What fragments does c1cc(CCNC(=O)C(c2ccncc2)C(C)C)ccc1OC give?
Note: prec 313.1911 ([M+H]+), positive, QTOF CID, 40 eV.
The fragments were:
big peaks: 120.045 136.113 93.058 135.081 94.066 120.082 | mid-size peaks: 105.071 162.092 134.097 80.051 92.050 | small peaks: 79.055 103.055 91.055 119.086 119.073
Collision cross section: 170.2
